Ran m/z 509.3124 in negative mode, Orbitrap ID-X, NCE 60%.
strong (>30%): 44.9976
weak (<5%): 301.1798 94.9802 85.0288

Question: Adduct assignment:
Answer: [M+HCOO]-
Question: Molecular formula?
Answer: C27H44O6
Question: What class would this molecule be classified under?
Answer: Lipids and lipid-like molecules / Steroids and steroid derivatives
Question: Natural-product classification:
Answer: Terpenoids; Steroids; Ecdysteroids
Question: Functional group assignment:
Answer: ketone; alcohol; steroid-type tetracycle
Question: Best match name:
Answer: Ponasterone A
Question: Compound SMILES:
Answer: CC(C)CCC(O)C(C)(O)C1CCC2(O)C3=CC(=O)C4CC(O)C(O)CC4(C)C3CCC12C
Question: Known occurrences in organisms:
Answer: Taxus cuspidata, Taxus brevifolia and 6 more
